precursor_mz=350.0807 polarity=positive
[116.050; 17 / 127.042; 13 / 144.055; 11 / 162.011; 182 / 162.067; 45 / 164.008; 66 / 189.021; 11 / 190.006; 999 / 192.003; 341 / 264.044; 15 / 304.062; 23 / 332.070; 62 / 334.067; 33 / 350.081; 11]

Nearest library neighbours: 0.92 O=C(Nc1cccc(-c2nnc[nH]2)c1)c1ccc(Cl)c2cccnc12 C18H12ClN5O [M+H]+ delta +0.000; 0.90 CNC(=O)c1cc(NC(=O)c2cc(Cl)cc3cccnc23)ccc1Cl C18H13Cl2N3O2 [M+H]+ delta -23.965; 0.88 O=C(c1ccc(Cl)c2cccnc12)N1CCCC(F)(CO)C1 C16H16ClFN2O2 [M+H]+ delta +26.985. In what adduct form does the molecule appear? [M+H]+. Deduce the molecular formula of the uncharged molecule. C18H12ClN5O. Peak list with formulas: 332.070 C18H11ClN5+; 190.006 C10H5ClNO+; 162.011 C9H5ClN+. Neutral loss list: H2O (water) to 332.070. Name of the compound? 5-chloro-N-[4-(4H-1,2,4-triazol-3-yl)phenyl]quinoline-8-carboxamide. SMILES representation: O=C(Nc1ccc(-c2nnc[nH]2)cc1)c1ccc(Cl)c2cccnc12. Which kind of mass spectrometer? Bruker timsTOF Pro 2. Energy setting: 40 eV. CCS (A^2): 185.1.
